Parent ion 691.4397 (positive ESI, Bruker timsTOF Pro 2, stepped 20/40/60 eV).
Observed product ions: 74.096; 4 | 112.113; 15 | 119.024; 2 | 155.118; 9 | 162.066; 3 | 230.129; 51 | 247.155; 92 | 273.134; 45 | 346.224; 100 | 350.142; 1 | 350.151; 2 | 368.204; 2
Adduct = [2M+H]+
Formula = C18H27N5O2
Smiles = CC(NC(=O)NC(C)(C)C)C1CCCN(C(=O)c2c[nH]c(C#N)c2)C1
